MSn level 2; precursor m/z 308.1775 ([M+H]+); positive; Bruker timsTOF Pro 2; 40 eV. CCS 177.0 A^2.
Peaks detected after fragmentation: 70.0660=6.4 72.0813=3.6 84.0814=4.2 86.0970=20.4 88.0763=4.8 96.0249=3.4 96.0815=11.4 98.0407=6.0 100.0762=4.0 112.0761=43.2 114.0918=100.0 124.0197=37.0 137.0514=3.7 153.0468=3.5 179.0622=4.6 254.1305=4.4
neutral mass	307.1696
precursor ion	C16H23FN3O2+
fragments	124.0197 C6H3FNO+; 114.0918 C6H12NO+; 112.0761 C6H10NO+
diagnostic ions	100.0762 = methylene-morpholinium
formula	C16H22FN3O2
rdbe	7
groups	amide; tertiary amine; pyridine; morpholine; aryl fluoride
smiles	CN1CCOC(CN(CC2CC2)C(=O)c2ccncc2F)C1
